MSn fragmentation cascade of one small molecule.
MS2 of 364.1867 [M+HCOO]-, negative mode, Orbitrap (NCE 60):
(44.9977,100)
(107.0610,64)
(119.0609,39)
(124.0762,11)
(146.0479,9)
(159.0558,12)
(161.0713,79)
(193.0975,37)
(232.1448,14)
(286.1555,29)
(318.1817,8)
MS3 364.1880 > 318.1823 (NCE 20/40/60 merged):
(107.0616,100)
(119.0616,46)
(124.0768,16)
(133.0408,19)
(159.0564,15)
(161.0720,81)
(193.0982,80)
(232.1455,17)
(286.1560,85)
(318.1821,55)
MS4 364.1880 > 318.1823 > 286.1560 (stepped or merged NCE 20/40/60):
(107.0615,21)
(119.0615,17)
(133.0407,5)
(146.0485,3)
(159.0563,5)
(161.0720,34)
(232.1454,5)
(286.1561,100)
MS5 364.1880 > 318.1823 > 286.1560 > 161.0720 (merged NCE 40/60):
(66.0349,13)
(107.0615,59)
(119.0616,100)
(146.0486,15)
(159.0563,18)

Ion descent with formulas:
C18H26N3O5- -(CH2O2)-> C17H24N3O3- -(CH4O)-> C16H20N3O2- -(C7H11NO)-> C9H9N2O-
Empirical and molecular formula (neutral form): C17H25N3O3. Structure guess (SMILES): C1NCCC1CCC(=O)Nc1cccc(NC(=O)C(C)OC)c1.
